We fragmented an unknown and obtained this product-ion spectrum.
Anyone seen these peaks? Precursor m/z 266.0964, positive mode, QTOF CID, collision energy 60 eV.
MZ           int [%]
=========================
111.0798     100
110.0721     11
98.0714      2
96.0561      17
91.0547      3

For [M+H]+ the neutral molecule weighs 266.0964 - 1.0073 = 265.0891.
Of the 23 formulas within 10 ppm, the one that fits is C12H15N3O2S (+2.4 ppm, RDBE 7).
Interpretation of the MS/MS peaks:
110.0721 C5H8N3+, loss of C7H8O2S
96.0561 C4H6N3+, loss of C8H10O2S
91.0547 C7H7+, loss of C5H9N3O2S
Possible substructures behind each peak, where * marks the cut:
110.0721 *Cc1nnc(C)n1C
96.0561 *c1nnc(C)n1C
91.0547 *c1ccc(C)cc1
Pretty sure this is 3,4-dimethyl-5-[(4-methylbenzenesulfonyl)methyl]-4H-1,2,4-triazole, C12H15N3O2S, SMILES S(=O)(=O)(Cc1nnc(C)n1C)c1ccc(C)cc1.
